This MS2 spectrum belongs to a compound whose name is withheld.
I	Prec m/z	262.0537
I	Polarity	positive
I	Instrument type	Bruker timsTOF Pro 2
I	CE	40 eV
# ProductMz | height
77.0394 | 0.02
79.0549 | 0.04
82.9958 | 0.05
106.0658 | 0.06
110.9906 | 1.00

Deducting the [M+H]+ adduct from the precursor gives 262.0537 - 1.0073 = 261.0464 Da.
We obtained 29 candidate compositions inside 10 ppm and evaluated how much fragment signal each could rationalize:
C7H10F3NO6 +1.5 ppm, 100%
C13H11NO3S +1.8 ppm, 100%
C10H9F2NO5 +5.9 ppm, 100%
C9H11NO8 -7.8 ppm, 100%
The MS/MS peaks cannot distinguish C13H11NO3S from C9H11NO8. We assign C13H11NO3S (+1.8 ppm error, RDBE 9).
Annotated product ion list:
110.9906 C5H3OS+, loss of C8H9NO2
106.0658 C7H8N+, loss of C6H4O3S
82.9958 C4H3S+, loss of C9H9NO3
79.0549 C6H7+, loss of C7H5NO3S
These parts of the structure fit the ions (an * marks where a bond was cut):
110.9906 *C(=O)c1cccs1
106.0658 *NC(*)c1ccccc1
82.9958 *c1cccs1
79.0549 *c1ccccc1
Solution: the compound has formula C13H11NO3S and SMILES O=C(NC(C(=O)O)c1ccccc1)c1cccs1.
